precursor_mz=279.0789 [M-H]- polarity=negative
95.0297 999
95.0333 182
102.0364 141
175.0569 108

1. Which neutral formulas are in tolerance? C13H19ClF2S (-0.8 ppm), C13H13FN2O4 (+0.9 ppm), C8H16N4O5S (+7.3 ppm), C10H13N6O2P (+8.6 ppm), C13H13F5O (-8.9 ppm); 36 CHNOPSFCl formulas within 10 ppm
2. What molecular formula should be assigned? C13H13FN2O4
3. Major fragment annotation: 175.0569 C11H8FO-; 95.0297 C6H4F-
4. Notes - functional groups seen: carboxylic acid, amide, benzene ring, aryl fluoride
5. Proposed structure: NC(=O)C(NC(=O)C1CC1C(=O)O)c1ccc(F)cc1
6. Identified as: rac-(1R,2R)-2-{[carbamoyl(4-fluorophenyl)methyl]carbamoyl}cyclopropane-1-carboxylic acid
7. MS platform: Bruker timsTOF Pro 2
8. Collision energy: 60 eV
9. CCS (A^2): 160.9
